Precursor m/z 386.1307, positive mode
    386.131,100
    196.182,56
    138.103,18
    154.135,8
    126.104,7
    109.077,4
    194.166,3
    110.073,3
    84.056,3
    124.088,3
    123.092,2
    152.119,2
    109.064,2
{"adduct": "[M+H]+", "formula": "C17H24ClN3O3S", "smiles": "CC(C)CCn1ncc(NS(=O)(=O)c2cccc(Cl)c2O)c1C(C)C", "instrument": "Bruker timsTOF Pro 2", "collision_energy": "20/40/60 eV combined", "ccs": "190.8"}
